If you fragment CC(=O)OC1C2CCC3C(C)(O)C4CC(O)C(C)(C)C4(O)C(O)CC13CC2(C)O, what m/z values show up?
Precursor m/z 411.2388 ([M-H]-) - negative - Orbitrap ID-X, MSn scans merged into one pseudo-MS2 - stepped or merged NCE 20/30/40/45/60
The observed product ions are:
{"moz": [411.2367, 369.2259, 351.2153, 333.2049, 315.1946, 297.1842, 279.1740, 257.1535, 241.1588, 217.1590, 199.1487, 149.0971, 107.0866, 101.0607, 59.0136, 57.0344],
 "h": [100, 77, 50, 11, 16, 46, 16, 9, 5, 5, 5, 41, 7, 9, 11, 25],
 "assignment": ["C22H35O7-", "C20H33O6-", "C20H31O5-", "C20H29O4-", "C20H27O3-", "C20H25O2-", "", "C17H21O2-", "", "", "", "C10H13O-", "C8H11-", "C5H9O2-", "C2H3O2-", "C3H5O-"]}
